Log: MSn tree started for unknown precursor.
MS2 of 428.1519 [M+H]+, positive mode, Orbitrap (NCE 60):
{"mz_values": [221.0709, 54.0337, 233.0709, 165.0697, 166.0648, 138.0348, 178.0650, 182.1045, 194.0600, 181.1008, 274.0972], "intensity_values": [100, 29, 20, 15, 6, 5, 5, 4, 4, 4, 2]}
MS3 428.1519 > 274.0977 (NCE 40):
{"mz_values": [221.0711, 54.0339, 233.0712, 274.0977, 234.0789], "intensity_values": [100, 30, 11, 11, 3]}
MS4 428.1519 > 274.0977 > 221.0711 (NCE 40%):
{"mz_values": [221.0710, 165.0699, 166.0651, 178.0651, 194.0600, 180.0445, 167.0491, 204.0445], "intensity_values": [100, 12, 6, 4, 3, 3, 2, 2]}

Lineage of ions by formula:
C24H19FN5O2+ -(C7H7FN2O)-> C17H12N3O+ -(C3H3N)-> C14H9N2O+
{"formula": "C24H18FN5O2", "smiles": "N#CCCn1cc(C(=O)Nc2ccc(F)c(C(N)=O)c2)c(-c2cccc3ccccc23)n1"}
